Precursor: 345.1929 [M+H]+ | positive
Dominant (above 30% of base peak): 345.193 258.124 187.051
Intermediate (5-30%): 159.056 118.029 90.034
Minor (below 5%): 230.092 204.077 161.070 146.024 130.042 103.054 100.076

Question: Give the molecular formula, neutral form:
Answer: C18H24N4O3
Question: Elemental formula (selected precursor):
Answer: C18H25N4O3+
Question: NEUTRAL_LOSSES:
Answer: C4H9NO (morpholine) to 258.124
Question: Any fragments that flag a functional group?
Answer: 100.076 = methylene-morpholinium
Question: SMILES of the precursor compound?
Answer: Cc1nnc(-c2cccc(C(=O)NC(C)CCN3CCOCC3)c2)o1
Question: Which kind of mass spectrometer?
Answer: Bruker timsTOF Pro 2
Question: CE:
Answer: stepped 20/40/60 eV
Question: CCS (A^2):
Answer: 190.2
